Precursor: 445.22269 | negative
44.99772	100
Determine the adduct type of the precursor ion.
[M+HCOO]-
Formulas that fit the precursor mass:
C24H32O5 (-1.2 ppm), C17H32N6O3S (-2.9 ppm), C19H35F3O3S (-3.5 ppm), C25H28N4O (-4.6 ppm); 35 CHNOPSFCl formulas within 5 ppm
Which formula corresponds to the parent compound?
C24H32O5
Product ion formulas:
44.99772 CHO2-
Top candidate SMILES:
CCC(=O)OC1(C(C)=O)CCC2C3CCC4=CC(=O)C=CC4(C)C3C(O)CC21C
What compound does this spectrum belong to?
deprodone propionate
Instrument:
Orbitrap ID-X
Collision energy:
NCE 20
